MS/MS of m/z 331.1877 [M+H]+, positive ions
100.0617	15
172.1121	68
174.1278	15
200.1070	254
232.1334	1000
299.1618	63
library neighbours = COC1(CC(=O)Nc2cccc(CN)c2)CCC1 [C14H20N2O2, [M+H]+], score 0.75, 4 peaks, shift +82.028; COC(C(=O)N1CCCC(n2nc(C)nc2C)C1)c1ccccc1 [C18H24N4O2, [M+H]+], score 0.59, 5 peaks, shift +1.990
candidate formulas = C16H22N6O2 (0.0 ppm), C12H27FN2O7 (+0.6 ppm), C13H23FN6O3 (-3.5 ppm), C11H22F4N6O (+3.9 ppm), C15H26F4O3 (-4.2 ppm); 16 CHNOPSFCl formulas within 5 ppm
formula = C16H22N6O2
fragments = 232.1334 C14H18NO2+, 200.1070 C13H14NO+, 172.1121 C12H14N+
rdbe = 9
smiles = COC(=O)N1CCCC(Nc2nnn(C)n2)c2cc(C)cc(C)c21
name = methyl 7,9-dimethyl-5-((2-methyl-2H-tetrazol-5-yl)amino)-2,3,4,5-tetrahydro-1H-benzo[b]azepine-1-carboxylate
instrument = Orbitrap ID-X
collision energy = NCE 20
